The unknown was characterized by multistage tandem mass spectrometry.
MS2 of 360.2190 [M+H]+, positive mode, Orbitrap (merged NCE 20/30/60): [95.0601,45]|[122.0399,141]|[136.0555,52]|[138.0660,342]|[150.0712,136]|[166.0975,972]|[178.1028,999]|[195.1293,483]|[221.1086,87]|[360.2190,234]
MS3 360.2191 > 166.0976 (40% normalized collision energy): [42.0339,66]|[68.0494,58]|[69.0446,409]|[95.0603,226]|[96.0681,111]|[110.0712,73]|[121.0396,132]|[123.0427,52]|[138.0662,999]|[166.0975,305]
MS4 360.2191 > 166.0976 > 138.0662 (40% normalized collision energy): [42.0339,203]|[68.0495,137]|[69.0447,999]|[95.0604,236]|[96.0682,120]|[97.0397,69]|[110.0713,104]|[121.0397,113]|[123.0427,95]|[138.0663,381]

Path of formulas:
C19H27FN5O+ -(C11H15FN2)-> C8H12N3O+ -(C2H4)-> C6H8N3O+
formula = C19H26FN5O
smiles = CCn1nc(C)c(NC(=O)NC2CCCN(c3ccccc3F)C2)c1C
